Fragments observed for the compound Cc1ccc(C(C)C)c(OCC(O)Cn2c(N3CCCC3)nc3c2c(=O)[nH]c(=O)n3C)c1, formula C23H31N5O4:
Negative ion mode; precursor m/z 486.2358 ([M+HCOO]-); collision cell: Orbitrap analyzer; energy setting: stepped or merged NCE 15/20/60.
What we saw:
strong (>30%): 440.2303 149.0963
medium (5-30%): 290.1251 234.0986 233.0907 44.9976
weak (<5%): 191.0932 41.9980
